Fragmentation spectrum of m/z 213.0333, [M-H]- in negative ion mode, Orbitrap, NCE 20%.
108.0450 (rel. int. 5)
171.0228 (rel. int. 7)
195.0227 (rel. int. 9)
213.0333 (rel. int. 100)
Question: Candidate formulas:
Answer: C11H6F4 (+0.1 ppm), C6H12F2N2S2 (-2.0 ppm), C5H8F2N2O5 (+2.1 ppm), C8H10N2O3S (-3.0 ppm), C6H4F2N6O (-4.2 ppm); 9 CHNOPSFCl formulas within 5 ppm
Question: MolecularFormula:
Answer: C8H10N2O3S
Question: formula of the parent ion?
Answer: C8H9N2O3S-
Question: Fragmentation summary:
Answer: 195.0227 C8H7N2O2S-, 171.0228 C6H7N2O2S-
Question: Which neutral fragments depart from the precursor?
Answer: H2O (water) to 195.0227, C2H2O (ketene) to 171.0228
Question: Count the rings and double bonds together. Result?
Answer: 5
Question: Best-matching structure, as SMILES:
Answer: CC(=O)NS(=O)(=O)c1ccc(N)cc1
Question: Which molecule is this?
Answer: sulfacetamide
